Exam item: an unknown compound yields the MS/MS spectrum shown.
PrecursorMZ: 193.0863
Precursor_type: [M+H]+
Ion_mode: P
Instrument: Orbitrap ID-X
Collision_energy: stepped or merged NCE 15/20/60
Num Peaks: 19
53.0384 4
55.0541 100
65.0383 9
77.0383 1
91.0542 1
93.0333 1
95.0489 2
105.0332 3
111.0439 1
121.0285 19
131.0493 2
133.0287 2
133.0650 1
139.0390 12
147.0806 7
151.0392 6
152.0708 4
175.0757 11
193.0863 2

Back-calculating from [M+H]+, 193.0863 - 1.0073 yields a neutral mass of 192.0790 Da.
Within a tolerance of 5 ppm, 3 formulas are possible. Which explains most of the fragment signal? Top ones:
C11H12O3 +2.0 ppm, 98%
C9H14F2S +3.1 ppm, 70%
C8H13FO4 -4.0 ppm, 56%
The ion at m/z 121.0285 discriminates the candidates: C11H12O3 gives C7H5O2+, while C9H14F2S offers no subformula.
Of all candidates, C11H12O3 explains the product ions best (+2.0 ppm, RDBE 6).
Identify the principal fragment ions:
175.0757 C11H11O2+, loss of water (H2O)
151.0392 C8H7O3+, loss of C3H6
147.0806 C10H11O+, loss of formic acid (or H2O + CO) (CH2O2)
139.0390 C7H7O3+, loss of C4H6
121.0285 C7H5O2+, loss of C4H8O
65.0383 C5H5+, loss of C6H8O3
55.0541 C4H7+, loss of C7H6O3
53.0384 C4H5+, loss of C7H8O3
Possible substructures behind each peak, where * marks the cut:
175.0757 *C(=O)c1ccccc1OC1CCC1
151.0392 *C(*)Oc1ccccc1C(=O)O
147.0806 *c1ccccc1OC1CCC1
139.0390 *Oc1ccccc1C(=O)O
Result: 2-cyclobutoxybenzoic acid | C11H12O3 | O=C(O)c1ccccc1OC1CCC1
